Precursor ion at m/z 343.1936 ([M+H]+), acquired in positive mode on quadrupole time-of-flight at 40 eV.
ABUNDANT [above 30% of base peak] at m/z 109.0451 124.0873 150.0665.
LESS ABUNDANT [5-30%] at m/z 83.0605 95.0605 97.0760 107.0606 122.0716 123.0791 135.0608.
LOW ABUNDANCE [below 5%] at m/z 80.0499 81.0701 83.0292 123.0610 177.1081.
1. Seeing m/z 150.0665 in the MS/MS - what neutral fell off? C12H16FN
2. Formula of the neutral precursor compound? C19H23FN4O
3. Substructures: urea; benzene ring; pyrimidine; aryl fluoride
4. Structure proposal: Cc1nccc(CNC(=O)NC(c2ccccc2F)C2CCCC2)n1
